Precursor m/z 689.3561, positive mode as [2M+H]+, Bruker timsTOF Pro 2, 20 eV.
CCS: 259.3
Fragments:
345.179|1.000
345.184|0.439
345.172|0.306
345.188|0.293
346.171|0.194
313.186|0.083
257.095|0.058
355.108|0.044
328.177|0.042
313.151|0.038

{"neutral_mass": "344.1736", "formula": "C19H24N2O4", "smiles": "C1(NC(=O)C2(C(=O)Nc3cc(C)c(C)c(C(=O)OC)c3)CCC2)CC1"}
